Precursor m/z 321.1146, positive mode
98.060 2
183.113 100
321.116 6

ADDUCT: [M+H-H2O]+
FORMULA: C18H15FN4O2
PRECURSOR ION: C18H14FN4O+
INSTRUMENT: Orbitrap ID-X
COLLISION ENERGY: 20% (normalized)
